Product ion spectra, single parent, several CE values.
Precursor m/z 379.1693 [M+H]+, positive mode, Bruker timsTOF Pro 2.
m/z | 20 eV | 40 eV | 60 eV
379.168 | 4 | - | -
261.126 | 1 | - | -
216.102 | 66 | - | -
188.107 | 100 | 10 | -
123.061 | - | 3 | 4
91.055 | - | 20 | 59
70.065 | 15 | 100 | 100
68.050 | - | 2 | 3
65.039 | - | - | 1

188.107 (C12H14NO+) dominates at low energy and 70.065 (C4H8N+) at high energy.
Molecular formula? C19H26N2O4S
Annotated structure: CC1(C)CN(C(=O)C2CCCN2C(=O)Cc2ccccc2)CCS1(=O)=O
